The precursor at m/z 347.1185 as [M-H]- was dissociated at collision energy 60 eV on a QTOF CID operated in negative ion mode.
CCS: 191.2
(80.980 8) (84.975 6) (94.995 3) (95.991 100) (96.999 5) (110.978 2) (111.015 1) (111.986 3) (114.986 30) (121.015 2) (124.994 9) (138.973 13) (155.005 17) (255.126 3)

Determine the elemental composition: C16H20N4O3S
Rings/DBs: 9
List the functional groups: ester, methoxy, urea, piperidine, thiophene, pyrazole
What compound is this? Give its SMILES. COC(=O)c1csc(NC(=O)N2CCC(c3ccnn3C)CC2)c1
